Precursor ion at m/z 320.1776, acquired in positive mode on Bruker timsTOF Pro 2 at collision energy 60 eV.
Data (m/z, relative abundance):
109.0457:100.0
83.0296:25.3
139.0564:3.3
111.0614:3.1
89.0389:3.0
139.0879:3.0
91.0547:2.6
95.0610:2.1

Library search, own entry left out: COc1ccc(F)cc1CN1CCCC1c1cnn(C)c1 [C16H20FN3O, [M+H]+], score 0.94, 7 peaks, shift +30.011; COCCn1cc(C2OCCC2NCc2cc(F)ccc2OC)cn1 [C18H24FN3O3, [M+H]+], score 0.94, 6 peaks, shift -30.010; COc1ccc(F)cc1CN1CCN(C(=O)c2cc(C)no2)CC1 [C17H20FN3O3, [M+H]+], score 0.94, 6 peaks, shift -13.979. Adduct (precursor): [M+H]+. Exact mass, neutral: 319.1696. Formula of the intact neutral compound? C17H22FN3O2. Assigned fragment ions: 139.0564 C8H8FO+, 111.0614 C7H8F+, 109.0457 C7H6F+, 89.0389 C7H5+, 83.0296 C5H4F+. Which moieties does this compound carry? methoxy, tertiary amine, benzene ring, morpholine, pyrazole, aryl fluoride. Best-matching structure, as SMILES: COc1ccc(F)cc1CN1CCOC(Cn2cc(C)cn2)C1.
